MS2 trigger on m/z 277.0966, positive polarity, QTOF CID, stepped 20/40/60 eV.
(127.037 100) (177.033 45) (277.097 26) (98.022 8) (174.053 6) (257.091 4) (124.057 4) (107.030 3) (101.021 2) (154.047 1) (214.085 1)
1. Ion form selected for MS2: [M+H]+
2. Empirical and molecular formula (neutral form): C12H12F4N2O
3. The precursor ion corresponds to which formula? C12H13F4N2O+
4. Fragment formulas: 257.091 C12H12F3N2O+, 177.033 C8H5F4+, 98.022 C2H3F3N+
5. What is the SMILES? C=CCNC(=O)NC(c1ccc(F)cc1)C(F)(F)F
